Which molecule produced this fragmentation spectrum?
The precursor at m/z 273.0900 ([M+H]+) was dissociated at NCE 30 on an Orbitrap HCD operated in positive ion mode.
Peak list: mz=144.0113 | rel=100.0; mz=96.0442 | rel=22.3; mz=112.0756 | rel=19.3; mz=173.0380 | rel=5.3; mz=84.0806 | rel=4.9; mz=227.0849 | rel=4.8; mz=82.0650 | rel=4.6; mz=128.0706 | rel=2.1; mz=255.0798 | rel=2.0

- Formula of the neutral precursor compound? C11H16N2O4S
- Proposed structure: c1c(S(=O)(=O)N2CCC(C(=O)O)CC2)ccn1C
